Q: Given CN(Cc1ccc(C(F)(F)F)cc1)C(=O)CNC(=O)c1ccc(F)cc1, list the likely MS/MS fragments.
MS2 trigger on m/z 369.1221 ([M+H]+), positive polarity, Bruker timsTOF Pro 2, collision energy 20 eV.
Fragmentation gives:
<pre>
190.084 = 999 C9H11F3N+,
180.046 = 394 C9H7FNO2+,
152.051 = 214 C8H7FNO+,
123.024 = 206 C7H4FO+,
159.042 = 84 C8H6F3+
</pre>
